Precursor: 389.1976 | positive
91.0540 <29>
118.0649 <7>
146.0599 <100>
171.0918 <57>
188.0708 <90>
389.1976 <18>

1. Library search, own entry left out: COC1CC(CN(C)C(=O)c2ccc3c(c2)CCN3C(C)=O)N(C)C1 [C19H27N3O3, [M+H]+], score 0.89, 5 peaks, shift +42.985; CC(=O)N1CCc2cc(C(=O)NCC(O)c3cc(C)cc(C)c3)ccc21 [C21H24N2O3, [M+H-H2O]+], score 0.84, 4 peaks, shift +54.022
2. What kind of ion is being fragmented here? [M+H]+
3. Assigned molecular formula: C23H24N4O2
4. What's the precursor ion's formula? C23H25N4O2+
5. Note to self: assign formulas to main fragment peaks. 188.0708 C11H10NO2+; 171.0918 C11H11N2+; 146.0599 C9H8NO+
6. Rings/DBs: 14
7. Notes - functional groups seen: amide, benzene ring, imidazole
8. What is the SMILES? CC(=O)N1CCc2cc(C(=O)N(C)Cc3nccn3Cc3ccccc3)ccc21
9. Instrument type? Orbitrap ID-X
10. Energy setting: NCE 20/30/60 merged
